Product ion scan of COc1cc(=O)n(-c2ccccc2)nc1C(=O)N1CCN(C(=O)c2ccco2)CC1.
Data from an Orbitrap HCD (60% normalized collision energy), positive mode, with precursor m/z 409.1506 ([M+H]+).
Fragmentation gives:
51.023 0.04 <C4H3+>
53.038 0.10 <C4H5+>
77.038 0.24 <C6H5+>
95.012 0.52 <C5H3O2+>
95.049 1.00
105.044 0.71 <C6H5N2+>
123.055 0.03 <C6H7N2O+>
